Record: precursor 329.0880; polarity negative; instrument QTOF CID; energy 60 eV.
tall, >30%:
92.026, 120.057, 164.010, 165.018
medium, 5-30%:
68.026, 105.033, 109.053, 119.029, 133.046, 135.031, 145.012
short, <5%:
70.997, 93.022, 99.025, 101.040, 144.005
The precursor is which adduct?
[M-H]-
What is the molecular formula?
C16H15FN4OS
Give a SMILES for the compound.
Cc1c(C(=O)NC2(c3nnc[nH]3)CCC2)sc2cccc(F)c12
